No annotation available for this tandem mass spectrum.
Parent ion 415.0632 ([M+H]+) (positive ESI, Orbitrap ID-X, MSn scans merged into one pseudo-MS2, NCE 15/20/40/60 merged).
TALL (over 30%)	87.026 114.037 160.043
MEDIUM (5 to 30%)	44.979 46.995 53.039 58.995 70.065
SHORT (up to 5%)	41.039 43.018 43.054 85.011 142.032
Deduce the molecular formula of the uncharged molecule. C16H18N2O7S2
What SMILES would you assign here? S1C2C(NC(=O)C(c3ccccc3)S(=O)(=O)O)C(=O)N2C(C(=O)O)C1(C)C
Which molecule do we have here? Sulbenicillin
